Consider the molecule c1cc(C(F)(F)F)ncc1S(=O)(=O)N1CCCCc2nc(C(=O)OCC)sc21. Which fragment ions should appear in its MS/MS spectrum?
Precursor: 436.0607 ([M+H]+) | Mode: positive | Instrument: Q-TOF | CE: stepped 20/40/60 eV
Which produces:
436.0621 100 C16H17F3N3O4S2+
392.0166 11
390.0196 86 C14H11F3N3O3S2+
180.0359 74
152.0408 56
151.0328 18 C7H7N2S+
125.0297 56 C6H7NS+
109.9934 13 C4H2N2S+
Ion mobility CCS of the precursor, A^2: 194.1
